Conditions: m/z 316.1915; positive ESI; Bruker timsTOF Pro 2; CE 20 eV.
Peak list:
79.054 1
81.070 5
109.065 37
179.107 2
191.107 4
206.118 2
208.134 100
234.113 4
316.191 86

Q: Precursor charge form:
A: [M+H]+
Q: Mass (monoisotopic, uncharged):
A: 315.1834
Q: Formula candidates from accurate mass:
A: C11H27ClFN5O2 (+1.6 ppm), C19H25NO3 (+2.5 ppm), C17H27F2NS (+3.2 ppm), C9H26FN7O2S (-3.3 ppm), C13H27F2NO5 (-4.8 ppm); 17 CHNOPSFCl formulas within 10 ppm
Q: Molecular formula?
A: C19H25NO3
Q: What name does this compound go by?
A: 1-{bicyclo[3.1.0]hexane-6-carbonyl}-3-(3,5-dimethoxyphenyl)pyrrolidine
Q: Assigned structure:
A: COc1cc(OC)cc(C2CCN(C(=O)C3C4CCCC43)C2)c1
